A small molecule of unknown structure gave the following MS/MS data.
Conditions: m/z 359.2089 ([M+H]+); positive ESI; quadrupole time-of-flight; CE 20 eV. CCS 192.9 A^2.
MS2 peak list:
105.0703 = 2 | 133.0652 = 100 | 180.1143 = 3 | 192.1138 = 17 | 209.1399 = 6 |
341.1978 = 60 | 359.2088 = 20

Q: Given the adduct [M+H]+, what is the neutral mass? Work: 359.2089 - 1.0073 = 358.2016 Da.
Q: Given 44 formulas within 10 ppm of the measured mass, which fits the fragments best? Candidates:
C16H27FN4O4 0.0 ppm, 100%
C12H26N10OS +1.2 ppm, 100%
C17H31N2O4P -1.5 ppm, 100%
C19H26N4O3 +3.2 ppm, 100%
C14H27ClN8O +5.6 ppm, 100%
Equal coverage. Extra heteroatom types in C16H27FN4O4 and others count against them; C19H26N4O3 stands (+3.2 ppm, RDBE 9).
What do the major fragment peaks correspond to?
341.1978 C19H25N4O2+, loss of water (H2O)
209.1399 C10H17N4O+, loss of C9H10O2
192.1138 C10H14N3O+, loss of C9H13NO2
180.1143 C9H14N3O+, loss of C10H13NO2
133.0652 C9H9O+, loss of C10H18N4O2
Hence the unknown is C(NC(=O)c1cc(C)cc(C)c1)C1CC(c2nn(C)c(=O)n2C)CC1O, corresponding to C19H26N4O3.
